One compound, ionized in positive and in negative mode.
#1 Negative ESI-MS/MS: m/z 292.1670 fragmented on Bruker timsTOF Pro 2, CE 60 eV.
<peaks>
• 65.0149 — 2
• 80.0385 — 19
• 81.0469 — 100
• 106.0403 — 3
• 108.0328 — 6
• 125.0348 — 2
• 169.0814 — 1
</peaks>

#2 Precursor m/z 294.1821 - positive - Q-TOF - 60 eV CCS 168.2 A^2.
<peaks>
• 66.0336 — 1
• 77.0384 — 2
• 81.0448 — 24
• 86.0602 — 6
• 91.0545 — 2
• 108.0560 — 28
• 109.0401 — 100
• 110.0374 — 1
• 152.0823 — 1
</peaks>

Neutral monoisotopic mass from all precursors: 293.1743 from 292.1670 as [M-H]-; 293.1748 from 294.1821 as [M+H]+.
1. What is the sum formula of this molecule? C15H23N3O3
2. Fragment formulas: from the [M+H]+ precursor, 109.0401 C5H5N2O+; 108.0560 C5H6N3+; 86.0602 C4H8NO+; 81.0448 C4H5N2+
3. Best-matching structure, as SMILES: COC1CCCC1C1COCCN1C(=O)c1c[nH]c(C)n1
